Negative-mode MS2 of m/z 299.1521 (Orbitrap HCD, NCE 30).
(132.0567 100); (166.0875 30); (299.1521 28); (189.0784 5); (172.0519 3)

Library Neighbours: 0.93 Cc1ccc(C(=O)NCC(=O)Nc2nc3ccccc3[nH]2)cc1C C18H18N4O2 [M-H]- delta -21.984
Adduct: [M-H]-
Formula: C16H20N4O2
Smiles: O=C(CNC(=O)C1CCCCC1)Nc1nc2ccccc2[nH]1
